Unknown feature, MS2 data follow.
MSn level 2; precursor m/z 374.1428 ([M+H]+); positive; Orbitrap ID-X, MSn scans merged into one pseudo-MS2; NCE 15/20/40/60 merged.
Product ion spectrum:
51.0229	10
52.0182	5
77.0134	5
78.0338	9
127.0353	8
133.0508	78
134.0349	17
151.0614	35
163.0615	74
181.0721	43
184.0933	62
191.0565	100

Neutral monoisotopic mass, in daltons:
373.1350
Which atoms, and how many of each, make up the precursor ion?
C18H18F2N5O2+
Main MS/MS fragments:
191.0565 C8H7N4O2+, 184.0933 C10H12F2N+, 163.0615 C7H7N4O+, 151.0614 C6H7N4O+, 134.0349 C6H4N3O+, 133.0508 C6H5N4+, 78.0338 C5H4N+, 51.0229 C4H3+
Label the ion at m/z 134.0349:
C6H4N3O+
Precursor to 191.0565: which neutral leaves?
C10H11F2N
Chemical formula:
C18H17F2N5O2
Total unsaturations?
12
Please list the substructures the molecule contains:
amide; benzene ring; pyrrolidine; pyrazole; pyrimidine; aryl fluoride
In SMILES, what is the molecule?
Cn1ncc2c(=O)n(CC(=O)N3CCC(c4c(F)cccc4F)C3)cnc21
